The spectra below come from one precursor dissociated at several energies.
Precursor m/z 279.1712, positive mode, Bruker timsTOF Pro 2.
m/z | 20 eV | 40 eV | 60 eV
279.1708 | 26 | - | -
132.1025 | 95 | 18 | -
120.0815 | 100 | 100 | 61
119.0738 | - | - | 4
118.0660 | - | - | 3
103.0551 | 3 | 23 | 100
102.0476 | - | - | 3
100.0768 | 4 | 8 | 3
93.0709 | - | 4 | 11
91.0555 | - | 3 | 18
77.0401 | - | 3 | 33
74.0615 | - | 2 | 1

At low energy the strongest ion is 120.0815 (C8H10N+), but at high energy 103.0551 (C8H7+) outgrows it.
Adduct	[M+H]+
Fragments	132.1025 C6H14NO2+; 120.0815 C8H10N+; 103.0551 C8H7+; 93.0709 C7H9+; 91.0555 C7H7+; 77.0401 C6H5+
Formula	C15H22N2O3
Smiles	O(C)CC1CN(C(=O)C(N)Cc2ccccc2)CCO1
